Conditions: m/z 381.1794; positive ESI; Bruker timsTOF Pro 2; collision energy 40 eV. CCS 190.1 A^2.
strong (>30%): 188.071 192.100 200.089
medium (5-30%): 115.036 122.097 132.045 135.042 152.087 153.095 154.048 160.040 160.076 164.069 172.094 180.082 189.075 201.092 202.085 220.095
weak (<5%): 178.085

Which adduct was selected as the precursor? [M+H]+
Give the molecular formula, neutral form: C20H23F3N2O2
Translate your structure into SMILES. CCOc1ccc2cc(C(=O)N3CCC(C(F)(F)F)C4(CCC4)C3)[nH]c2c1
Common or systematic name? 6-(6-ethoxy-1H-indole-2-carbonyl)-9-(trifluoromethyl)-6-azaspiro[3.5]nonane
